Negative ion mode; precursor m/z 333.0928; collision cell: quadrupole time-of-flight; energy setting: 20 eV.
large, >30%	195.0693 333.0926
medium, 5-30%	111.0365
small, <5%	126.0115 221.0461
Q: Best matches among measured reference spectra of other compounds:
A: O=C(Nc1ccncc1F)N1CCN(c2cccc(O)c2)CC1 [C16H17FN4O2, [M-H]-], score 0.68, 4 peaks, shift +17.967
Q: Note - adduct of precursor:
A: [M-H]-
Q: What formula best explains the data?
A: C16H16ClFN4O
Q: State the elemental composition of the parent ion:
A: C16H15ClFN4O-
Q: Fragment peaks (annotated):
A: 195.0693 C10H12ClN2-, 111.0365 C5H4FN2-
Q: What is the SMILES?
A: O=C(Nc1ccncc1F)N1CCN(c2cccc(Cl)c2)CC1
